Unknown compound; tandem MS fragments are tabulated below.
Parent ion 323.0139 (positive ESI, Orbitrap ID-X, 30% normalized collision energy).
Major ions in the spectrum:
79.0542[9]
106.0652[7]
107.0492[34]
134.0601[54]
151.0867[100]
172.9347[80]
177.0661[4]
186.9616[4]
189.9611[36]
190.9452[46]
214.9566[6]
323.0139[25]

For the [M+H]+ case the neutral comes to 323.0139 - 1.0073 = 322.0066 Da.
Elemental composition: C12H11BrN4O2, +0.3 ppm, RDBE 9.
Main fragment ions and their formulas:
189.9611 C4H5BrN3O+, loss of C8H7NO
172.9347 C4H2BrN2O+, loss of C8H10N2O
151.0867 C8H11N2O+, loss of C4HBrN2O
134.0601 C8H8NO+, loss of C4H4BrN3O
107.0492 C7H7O+, loss of C5H5BrN4O
106.0652 C7H8N+, loss of C5H4BrN3O2
79.0542 C6H7+, loss of C6H5BrN4O2
So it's COc1ccccc1C=NNC(=O)c1[nH]ncc1Br, which fits C12H11BrN4O2.
